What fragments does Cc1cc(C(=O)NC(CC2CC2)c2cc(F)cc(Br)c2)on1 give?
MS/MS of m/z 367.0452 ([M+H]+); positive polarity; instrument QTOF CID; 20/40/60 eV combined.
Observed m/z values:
m/z, norm. int., ion
110.0242, 0.54, C5H4NO2+
127.0517, 0.30, C5H7N2O2+
146.0533, 0.24, 
147.0611, 1.00, 
161.0768, 0.32, C11H10F+
162.0844, 0.56, C11H11F+
310.9832, 0.80, C12H9BrFN2O2+
367.0458, 0.36, C16H17BrFN2O2+
